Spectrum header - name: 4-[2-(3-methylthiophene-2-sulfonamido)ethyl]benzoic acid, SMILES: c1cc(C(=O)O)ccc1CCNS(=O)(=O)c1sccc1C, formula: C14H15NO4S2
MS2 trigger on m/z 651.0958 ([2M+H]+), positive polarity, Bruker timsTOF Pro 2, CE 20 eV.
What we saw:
148.076;166
149.061;42
308.041;333
326.052;1000
